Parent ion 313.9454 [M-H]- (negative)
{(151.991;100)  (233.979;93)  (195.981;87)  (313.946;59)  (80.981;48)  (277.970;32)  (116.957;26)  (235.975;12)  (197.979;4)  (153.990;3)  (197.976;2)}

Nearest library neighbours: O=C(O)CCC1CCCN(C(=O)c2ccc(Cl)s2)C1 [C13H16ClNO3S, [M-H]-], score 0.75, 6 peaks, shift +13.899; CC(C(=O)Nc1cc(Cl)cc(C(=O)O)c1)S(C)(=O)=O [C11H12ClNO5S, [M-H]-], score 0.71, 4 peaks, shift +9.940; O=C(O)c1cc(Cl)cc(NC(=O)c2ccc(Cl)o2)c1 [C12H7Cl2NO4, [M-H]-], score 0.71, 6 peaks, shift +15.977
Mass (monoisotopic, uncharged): 314.9524
Predicted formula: C12H7Cl2NO3S
Looking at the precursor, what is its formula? C12H6Cl2NO3S-
Q: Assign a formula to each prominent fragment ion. 277.970 C12H5ClNO3S-; 233.979 C11H5ClNOS-; 195.981 C8H3ClNO3-; 151.991 C7H3ClNO-; 116.957 C4H2ClS-; 80.981 C4HS-
What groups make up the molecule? carboxylic acid, amide, benzene ring, thiophene, aryl chloride
What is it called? 4-chloro-3-(5-chlorothiophene-2-amido)benzoic acid
Elucidated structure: O=C(O)c1ccc(Cl)c(NC(=O)c2ccc(Cl)s2)c1
Which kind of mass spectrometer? Bruker timsTOF Pro 2
Energy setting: 20/40/60 eV combined
Collision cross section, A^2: 162.7
